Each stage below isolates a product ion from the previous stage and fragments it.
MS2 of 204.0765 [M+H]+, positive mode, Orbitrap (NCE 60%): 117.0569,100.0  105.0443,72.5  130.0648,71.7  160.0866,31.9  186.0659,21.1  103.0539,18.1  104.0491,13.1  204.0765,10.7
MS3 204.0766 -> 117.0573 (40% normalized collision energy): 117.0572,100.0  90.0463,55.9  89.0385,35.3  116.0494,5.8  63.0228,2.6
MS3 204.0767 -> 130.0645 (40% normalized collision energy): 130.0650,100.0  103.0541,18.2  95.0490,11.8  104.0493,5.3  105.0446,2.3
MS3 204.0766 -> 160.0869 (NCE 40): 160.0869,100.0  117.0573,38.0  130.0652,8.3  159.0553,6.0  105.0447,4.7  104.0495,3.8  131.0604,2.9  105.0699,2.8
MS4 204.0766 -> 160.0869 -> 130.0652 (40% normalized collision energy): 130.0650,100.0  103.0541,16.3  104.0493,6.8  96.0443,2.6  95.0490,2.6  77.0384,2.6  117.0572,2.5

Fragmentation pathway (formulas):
C10H10N3O2+ -(CO2)-> C9H10N3+ -(H2N2)-> C9H8N+
FORMULA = C10H9N3O2
SMILES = Cn1cc(C(=O)O)c(-c2ccncc2)n1
NAME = 1-methyl-3-(pyridin-4-yl)-1H-pyrazole-4-carboxylic acid
